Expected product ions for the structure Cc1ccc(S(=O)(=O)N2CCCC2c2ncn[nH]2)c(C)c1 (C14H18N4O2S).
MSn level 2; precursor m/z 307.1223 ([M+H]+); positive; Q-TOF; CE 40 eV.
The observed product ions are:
77.040, 6.5 "C6H5+"
78.036, 2.9 "C2H8NS+"
79.056, 9.9
95.061, 2.7 "C5H7N2+"
96.057, 8.0 "C4H6N3+"
103.056, 9.3 "C8H7+"
105.071, 100.0 "C8H9+"
108.056, 10.3 "C5H6N3+"
110.072, 2.9 "C5H8N3+"
120.056, 5.3 "C6H6N3+"
122.072, 15.3 "C6H8N3+"
137.083, 10.8 "C6H9N4+"
169.032, 6.6 "C8H9O2S+"
201.045, 2.6
